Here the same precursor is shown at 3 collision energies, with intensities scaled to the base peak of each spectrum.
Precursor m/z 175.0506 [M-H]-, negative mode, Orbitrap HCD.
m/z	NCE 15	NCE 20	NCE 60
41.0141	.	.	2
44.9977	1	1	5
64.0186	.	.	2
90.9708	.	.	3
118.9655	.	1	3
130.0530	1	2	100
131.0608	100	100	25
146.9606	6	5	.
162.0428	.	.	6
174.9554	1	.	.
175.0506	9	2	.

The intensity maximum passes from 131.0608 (C8H7N2-) at low energy to 130.0530 (C8H6N2-) at high energy.
Q: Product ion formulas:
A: 131.0608 C8H7N2-; 130.0530 C8H6N2-
Q: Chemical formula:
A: C9H8N2O2
Q: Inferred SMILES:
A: O=C(O)Cc1ccc2nc[nH]c2c1
